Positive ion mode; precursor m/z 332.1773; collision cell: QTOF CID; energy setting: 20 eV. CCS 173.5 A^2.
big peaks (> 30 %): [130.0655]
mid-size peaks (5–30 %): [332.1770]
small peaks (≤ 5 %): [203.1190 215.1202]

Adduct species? [M+H]+. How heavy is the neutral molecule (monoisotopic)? 331.1696. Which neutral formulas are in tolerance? C20H26ClNO (-0.8 ppm), C18H22FN3O2 (+1.3 ppm), C11H27FN3O5P (+8.4 ppm); 35 CHNOPSFCl formulas within 10 ppm. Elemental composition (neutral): C18H22FN3O2. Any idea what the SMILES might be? O=C(C1CC(F)CN1Cc1cccc2cc[nH]c12)N1CCOCC1.
